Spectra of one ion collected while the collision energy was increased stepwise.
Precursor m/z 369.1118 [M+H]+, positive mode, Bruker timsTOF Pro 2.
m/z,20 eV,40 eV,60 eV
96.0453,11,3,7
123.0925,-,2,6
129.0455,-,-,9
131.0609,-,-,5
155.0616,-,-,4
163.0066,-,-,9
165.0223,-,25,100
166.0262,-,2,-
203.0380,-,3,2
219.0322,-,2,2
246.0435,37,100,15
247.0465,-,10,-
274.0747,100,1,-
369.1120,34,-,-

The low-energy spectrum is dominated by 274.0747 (C14H13ClN3O+), the high-energy spectrum by 165.0223 (C8H6ClN2+).
FRAGMENTS: 274.0747 C14H13ClN3O+; 246.0435 C12H9ClN3O+; 165.0223 C8H6ClN2+; 96.0453 C5H6NO+
FORMULA: C19H17ClN4O2
SMILES: CCN(C(=O)C1CC(=O)N(c2ccc(C#N)c(Cl)c2)C1)c1ccncc1
